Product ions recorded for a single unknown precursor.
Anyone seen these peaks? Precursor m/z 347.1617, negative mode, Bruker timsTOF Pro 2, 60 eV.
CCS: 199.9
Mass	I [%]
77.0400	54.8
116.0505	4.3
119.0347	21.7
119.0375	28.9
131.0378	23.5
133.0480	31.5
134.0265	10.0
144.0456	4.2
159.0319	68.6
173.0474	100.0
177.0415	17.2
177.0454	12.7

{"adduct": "[M-H]-", "formula": "C18H24N2O5", "smiles": "CC(C)CC(NC(=O)c1ccc(C(=O)O)cc1)C(=O)N1CCOCC1"}
